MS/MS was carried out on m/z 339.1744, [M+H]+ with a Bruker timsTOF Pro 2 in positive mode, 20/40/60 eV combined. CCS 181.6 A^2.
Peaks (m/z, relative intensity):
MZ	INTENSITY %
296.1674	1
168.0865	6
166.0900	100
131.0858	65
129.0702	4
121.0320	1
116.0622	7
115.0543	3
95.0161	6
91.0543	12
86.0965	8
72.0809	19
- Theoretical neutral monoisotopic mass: 338.1664
- The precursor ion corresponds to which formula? C17H27N2O3S+
- Major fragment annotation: 166.0900 C6H16NO2S+, 131.0858 C10H11+, 129.0702 C10H9+, 116.0622 C9H8+, 95.0161 C2H7O2S+, 91.0543 C7H7+, 86.0965 C5H12N+, 72.0809 C4H10N+
- m/z 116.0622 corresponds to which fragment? C9H8+
- The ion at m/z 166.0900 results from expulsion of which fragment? C11H11NO
- Diagnostic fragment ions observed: 91.0543 = benzyl/tropylium
- Proposed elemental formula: C17H26N2O3S
- Hydrogen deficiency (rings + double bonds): 6
- What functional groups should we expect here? urea; benzene ring
- Structure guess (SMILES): C1Cc2ccc(CNC(=O)N(CC)C(C)CS(C)(=O)=O)cc2C1
